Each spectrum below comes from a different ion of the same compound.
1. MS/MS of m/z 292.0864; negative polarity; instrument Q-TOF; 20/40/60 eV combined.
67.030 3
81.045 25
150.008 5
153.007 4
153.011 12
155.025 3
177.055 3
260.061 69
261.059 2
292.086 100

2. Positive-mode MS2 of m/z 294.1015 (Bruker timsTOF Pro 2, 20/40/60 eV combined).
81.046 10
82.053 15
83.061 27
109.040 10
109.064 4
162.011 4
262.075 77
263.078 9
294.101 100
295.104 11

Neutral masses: 293.0937 from 292.0864 as [M-H]-, 293.0942 from 294.1015 as [M+H]+.
{"formula": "C14H16ClN3O2", "fragments": "from the [M-H]- precursor, 260.061 C13H11ClN3O-, 153.011 C8H6ClO-, 81.045 C4H5N2-, 67.030 C3H3N2-", "smiles": "COC(CNC(=O)c1cncn1C)c1ccc(Cl)cc1", "name": "N-[2-(4-chlorophenyl)-2-methoxyethyl]-1-methyl-1H-imidazole-5-carboxamide"}
